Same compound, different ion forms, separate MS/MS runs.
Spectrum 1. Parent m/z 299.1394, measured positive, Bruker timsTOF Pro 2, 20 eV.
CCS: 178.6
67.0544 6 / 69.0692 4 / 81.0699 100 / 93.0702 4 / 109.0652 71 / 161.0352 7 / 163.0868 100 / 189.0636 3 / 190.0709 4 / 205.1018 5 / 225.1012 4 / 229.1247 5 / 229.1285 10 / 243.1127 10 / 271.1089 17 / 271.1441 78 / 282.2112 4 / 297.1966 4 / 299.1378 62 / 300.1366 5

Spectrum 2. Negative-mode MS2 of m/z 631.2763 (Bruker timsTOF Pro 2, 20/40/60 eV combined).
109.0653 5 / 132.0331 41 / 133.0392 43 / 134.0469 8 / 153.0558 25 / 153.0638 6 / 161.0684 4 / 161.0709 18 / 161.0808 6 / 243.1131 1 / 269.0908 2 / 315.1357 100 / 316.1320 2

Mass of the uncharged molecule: 316.1427 from 299.1394 as [M+H-H2O]+, 316.1418 from 631.2763 as [2M-H]-.
{"formula": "C17H20N2O4", "fragments": "from the [M+H-H2O]+ precursor, 271.1441 C16H19N2O2+, 271.1089 C15H15N2O3+, 163.0868 C9H11N2O+, 109.0652 C7H9O+, 81.0699 C6H9+", "smiles": "CCOc1ccc(C#N)cc1NC(=O)CC1(C(=O)O)CCCC1"}
